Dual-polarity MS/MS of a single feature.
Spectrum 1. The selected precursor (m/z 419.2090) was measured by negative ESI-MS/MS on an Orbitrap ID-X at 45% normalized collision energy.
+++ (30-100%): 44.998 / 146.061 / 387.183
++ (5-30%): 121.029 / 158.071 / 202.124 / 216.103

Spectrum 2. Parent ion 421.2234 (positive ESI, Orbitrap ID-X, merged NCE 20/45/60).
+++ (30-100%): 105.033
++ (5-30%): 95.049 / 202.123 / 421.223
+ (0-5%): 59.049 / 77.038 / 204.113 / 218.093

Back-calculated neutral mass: 420.2163 from 419.2090 as [M-H]-; 420.2161 from 421.2234 as [M+H]+.
{"formula": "C24H28N4O3", "fragments": "from the [M-H]- precursor, 387.183 C23H23N4O2-, 216.103 C13H14NO2-, 202.124 C13H16NO-, 146.061 C9H8NO-", "smiles": "COCCn1c(NC(=O)C2(C)CCCN(C(=O)c3ccccc3)C2)nc2ccccc21"}
